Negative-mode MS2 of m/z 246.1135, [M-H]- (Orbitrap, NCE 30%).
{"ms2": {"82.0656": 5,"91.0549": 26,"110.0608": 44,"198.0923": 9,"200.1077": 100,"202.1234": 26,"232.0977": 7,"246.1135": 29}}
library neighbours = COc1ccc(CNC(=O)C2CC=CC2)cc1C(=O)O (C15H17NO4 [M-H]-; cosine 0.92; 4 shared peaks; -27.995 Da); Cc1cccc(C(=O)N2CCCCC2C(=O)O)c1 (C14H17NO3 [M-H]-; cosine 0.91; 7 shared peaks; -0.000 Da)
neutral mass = 247.1208
formula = C14H17NO3
fragments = 202.1234 C13H16NO-, 200.1077 C13H14NO-, 110.0608 C6H8NO-
rdbe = 7
groups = carboxylic acid; amide; benzene ring; piperidine
smiles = Cc1ccc(C(=O)N2CCCCC2C(=O)O)cc1
name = 1-(4-METHYLBENZOYL)PIPERIDINE-2-CARBOXYLIC ACID
